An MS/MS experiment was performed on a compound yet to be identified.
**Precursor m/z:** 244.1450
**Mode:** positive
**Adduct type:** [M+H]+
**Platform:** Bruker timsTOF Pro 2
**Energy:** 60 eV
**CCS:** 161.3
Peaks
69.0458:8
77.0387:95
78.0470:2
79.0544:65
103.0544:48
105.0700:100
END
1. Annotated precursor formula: C14H18N3O+
2. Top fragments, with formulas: 105.0700 C8H9+, 103.0544 C8H7+, 79.0544 C6H7+, 77.0387 C6H5+, 69.0458 C3H5N2+
3. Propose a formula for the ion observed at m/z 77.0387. C6H5+
4. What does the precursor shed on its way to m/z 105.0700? C6H9N3O
5. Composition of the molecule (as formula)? C14H17N3O
6. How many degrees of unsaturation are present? 8
7. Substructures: amide; benzene ring; pyrazole
8. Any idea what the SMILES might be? Cc1cccc(CNC(=O)CCn2cccn2)c1
